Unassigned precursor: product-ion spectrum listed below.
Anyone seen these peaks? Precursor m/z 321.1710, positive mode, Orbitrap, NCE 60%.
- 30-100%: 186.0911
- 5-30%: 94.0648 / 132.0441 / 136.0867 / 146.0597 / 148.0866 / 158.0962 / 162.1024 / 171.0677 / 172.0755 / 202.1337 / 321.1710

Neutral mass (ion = [M+H]+): 321.1710 - 1.0073 = 320.1637 Da.
Entry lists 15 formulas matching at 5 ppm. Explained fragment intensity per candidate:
C19H20N4O 0.0 ppm, 100%
C9H18F2N10O +1.3 ppm, 94%
C16H21FN4O2 -3.5 ppm, 100%
Coverage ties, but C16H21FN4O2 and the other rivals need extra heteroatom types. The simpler C19H20N4O is right (0.0 ppm; RDBE 12).
Main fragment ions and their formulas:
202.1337 C12H16N3+, loss of C7H5NO
186.0911 C12H12NO+, loss of C7H9N3
172.0755 C11H10NO+, loss of C8H11N3
148.0866 C8H10N3+, loss of C11H11NO
136.0867 C7H10N3+, loss of C12H11NO
Correct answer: c1ccc2oc(C3CCCN(c4ccnc(C5CC5)n4)C3)nc2c1 with formula C19H20N4O
